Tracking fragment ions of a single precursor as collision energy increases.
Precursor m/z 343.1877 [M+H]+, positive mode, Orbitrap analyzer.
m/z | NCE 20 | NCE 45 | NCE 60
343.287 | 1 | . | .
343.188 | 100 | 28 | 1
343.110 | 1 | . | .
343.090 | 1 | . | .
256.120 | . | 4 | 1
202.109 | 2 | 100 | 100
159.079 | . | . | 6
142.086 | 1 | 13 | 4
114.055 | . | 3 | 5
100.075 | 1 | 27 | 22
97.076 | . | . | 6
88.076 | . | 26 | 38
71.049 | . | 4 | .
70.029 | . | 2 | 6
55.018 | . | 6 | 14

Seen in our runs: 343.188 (C17H23N6O2+) tops the low-energy scan, 202.109 (C10H12N5+) tops the high-energy scan.
- Give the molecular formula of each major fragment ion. 202.109 C10H12N5+, 142.086 C7H12NO2+, 100.075 C5H10NO+, 88.076 C4H10NO+, 55.018 C3H3O+
- MolecularFormula: C17H22N6O2
- Canonical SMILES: Cc1cc(C)n(-c2cc(N3CC(C(=O)N4CCOCC4)C3)ncn2)n1
